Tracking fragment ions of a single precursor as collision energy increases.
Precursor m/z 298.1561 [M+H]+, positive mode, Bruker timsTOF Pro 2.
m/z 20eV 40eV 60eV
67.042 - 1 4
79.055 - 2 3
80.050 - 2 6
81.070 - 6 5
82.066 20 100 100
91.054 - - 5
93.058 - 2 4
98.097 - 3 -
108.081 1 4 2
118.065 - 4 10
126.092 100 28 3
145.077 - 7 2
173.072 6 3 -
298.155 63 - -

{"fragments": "82.066 C5H8N+", "formula": "C17H19N3O2", "smiles": "Cc1ccc2oc(-c3noc(CC4CNCC4C)n3)cc2c1"}
